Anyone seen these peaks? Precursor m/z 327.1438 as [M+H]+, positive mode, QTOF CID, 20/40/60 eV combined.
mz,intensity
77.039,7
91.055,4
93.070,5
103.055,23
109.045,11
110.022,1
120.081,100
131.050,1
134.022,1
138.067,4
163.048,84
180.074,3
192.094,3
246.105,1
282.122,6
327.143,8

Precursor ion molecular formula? C15H18F3N4O+. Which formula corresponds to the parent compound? C15H17F3N4O. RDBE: 8. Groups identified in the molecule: amide; primary amine; benzene ring; pyrazole; trifluoromethyl. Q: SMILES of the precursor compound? Cn1cc(CNC(=O)C(N)Cc2ccccc2)c(C(F)(F)F)n1. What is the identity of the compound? (2S)-2-amino-N-{[1-methyl-3-(trifluoromethyl)-1H-pyrazol-4-yl]methyl}-3-phenylpropanamide.
